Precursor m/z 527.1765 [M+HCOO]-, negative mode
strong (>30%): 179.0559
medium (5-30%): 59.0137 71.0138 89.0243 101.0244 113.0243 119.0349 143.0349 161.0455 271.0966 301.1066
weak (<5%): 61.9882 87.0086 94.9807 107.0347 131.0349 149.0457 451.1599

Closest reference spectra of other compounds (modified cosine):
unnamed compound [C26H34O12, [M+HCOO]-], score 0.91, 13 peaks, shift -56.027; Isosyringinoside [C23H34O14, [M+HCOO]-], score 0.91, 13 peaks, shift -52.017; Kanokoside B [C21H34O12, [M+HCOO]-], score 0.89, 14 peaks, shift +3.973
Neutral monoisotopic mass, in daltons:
482.1788
Which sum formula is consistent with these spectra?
C23H30O11
Annotate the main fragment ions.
271.0966 C16H15O4-, 179.0559 C6H11O6-, 89.0243 C3H5O3-
Suggested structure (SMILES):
COc1cc(C(CO)C(OC2OC(CO)C(O)C(O)C2O)c2ccc(O)c(OC)c2)ccc1O
MS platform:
Orbitrap ID-X
Energy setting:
15% (normalized)
